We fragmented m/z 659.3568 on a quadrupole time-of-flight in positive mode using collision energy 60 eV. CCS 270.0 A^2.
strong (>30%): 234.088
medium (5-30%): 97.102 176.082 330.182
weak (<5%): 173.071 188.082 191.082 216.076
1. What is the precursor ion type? [2M+H]+
2. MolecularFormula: C18H23N3O3
3. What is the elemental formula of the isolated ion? C36H47N6O6+
4. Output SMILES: c1(-c2cccc(NC(=O)COC3CCCC(C)C3)c2)nnc(C)o1
5. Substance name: N-[3-(5-methyl-1,3,4-oxadiazol-2-yl)phenyl]-2-[(3-methylcyclohexyl)oxy]acetamide
